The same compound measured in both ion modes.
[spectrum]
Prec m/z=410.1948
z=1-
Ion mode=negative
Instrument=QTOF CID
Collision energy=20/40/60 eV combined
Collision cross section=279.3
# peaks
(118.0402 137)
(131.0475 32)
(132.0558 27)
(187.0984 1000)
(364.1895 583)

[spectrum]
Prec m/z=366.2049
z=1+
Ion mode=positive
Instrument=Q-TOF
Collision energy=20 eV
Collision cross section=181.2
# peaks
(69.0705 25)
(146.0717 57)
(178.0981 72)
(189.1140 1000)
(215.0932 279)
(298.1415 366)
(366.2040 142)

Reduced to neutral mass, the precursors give 365.1966 from 410.1948 as [M+HCOO]-; 365.1976 from 366.2049 as [M+H]+.
{"formula": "C19H23N7O", "fragments": "from the [M+H]+ precursor, 298.1415 C14H16N7O+, 215.0932 C11H11N4O+, 189.1140 C10H13N4+, 178.0981 C9H12N3O+, 146.0717 C8H8N3+", "smiles": "CC(C1CC1)n1cc(NC(=O)N2CCN(c3ccc(C#N)cn3)CC2)cn1"}
